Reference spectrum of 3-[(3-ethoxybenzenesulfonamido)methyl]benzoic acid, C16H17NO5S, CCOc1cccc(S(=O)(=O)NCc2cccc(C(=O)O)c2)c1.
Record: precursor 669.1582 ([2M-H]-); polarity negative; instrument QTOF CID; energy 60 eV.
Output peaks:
m/z = 334.0753,306.0438,290.0856,262.0543,200.0391,185.0278,170.0286,156.9969
I = 30,9,33,100,36,8,15,9
ion = C16H16NO5S-,C14H12NO5S-,C15H16NO3S-,C13H12NO3S-,C8H10NO3S-,C8H9O3S-,C7H8NO2S-,C6H5O3S-
